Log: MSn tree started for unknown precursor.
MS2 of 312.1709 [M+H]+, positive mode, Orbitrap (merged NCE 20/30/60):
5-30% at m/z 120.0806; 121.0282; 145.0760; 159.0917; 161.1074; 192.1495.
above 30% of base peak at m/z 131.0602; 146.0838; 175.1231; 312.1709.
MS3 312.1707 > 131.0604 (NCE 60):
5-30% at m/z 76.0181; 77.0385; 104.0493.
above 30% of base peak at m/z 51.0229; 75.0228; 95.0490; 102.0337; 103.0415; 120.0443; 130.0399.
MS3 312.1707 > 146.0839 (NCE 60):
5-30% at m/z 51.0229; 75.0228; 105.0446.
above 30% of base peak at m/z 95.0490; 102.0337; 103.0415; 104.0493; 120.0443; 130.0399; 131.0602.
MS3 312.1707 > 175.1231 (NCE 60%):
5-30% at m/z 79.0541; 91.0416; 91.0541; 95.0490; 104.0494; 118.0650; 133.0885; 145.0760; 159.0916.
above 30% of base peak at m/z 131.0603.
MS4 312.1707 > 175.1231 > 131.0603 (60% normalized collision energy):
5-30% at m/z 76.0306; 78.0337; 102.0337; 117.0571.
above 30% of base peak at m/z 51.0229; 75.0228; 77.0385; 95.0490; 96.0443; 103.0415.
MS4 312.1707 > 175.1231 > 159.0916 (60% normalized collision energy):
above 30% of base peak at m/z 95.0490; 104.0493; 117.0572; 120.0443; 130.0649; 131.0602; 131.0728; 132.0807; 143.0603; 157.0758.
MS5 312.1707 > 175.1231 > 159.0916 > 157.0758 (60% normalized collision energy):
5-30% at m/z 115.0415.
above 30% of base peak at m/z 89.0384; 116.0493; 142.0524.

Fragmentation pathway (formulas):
C18H22N3O2+ -(C10H15NO2)-> C8H7N2+
C18H22N3O2+ -(C9H12NO2)-> C9H10N2+
C18H22N3O2+ -(C7H7NO2)-> C11H15N2+ -(C3H8)-> C8H7N2+
C18H22N3O2+ -(C7H7NO2)-> C11H15N2+ -(CH4)-> C10H11N2+ -(H2)-> C10H9N2+
Suggest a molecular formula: C18H21N3O2
Class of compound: Benzene and substituted derivatives / Benzoic acids and derivatives
2D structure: CCN(CC)c1ccc(C=NNC(=O)c2ccc(O)cc2)cc1
